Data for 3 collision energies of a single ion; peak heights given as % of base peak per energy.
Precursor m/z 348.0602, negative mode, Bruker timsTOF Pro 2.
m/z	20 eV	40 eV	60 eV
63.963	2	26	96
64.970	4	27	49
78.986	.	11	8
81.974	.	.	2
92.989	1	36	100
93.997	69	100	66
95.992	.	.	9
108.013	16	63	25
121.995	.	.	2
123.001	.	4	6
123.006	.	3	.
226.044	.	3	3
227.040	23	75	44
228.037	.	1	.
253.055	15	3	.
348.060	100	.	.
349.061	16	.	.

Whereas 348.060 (C14H14N5O2S2-) is the most intense fragment under gentle conditions, 92.989 (CH3NO2S-) prevails under harsh ones.
Adduct: [M-H]-
Fragments: 253.055 C13H9N4S-, 227.040 C11H7N4S-, 108.013 C2H6NO2S-, 93.997 CH4NO2S-, 92.989 CH3NO2S-, 78.986 CH3O2S-, 64.970 HO2S-, 63.963 O2S-
Formula: C14H15N5O2S2
Smiles: CNS(=O)(=O)CCNc1nc(-c2ccccn2)nc2sccc12
